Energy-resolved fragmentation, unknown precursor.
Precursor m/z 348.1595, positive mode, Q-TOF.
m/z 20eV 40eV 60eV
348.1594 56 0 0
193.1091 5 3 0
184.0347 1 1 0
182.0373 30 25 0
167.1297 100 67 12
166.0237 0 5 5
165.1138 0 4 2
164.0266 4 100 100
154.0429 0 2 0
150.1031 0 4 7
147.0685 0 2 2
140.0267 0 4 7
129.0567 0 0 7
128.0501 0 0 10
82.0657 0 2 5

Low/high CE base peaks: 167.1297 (C8H15N4+) / 164.0266 (C9H7ClN+).
How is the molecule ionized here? [M+H]+. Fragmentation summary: 182.0373 C9H9ClNO+; 167.1297 C8H15N4+; 164.0266 C9H7ClN+. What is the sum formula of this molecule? C17H22ClN5O. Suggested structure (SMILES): CCNc1ccc(Cl)cc1C(=O)N1CCC(c2nncn2C)CC1.
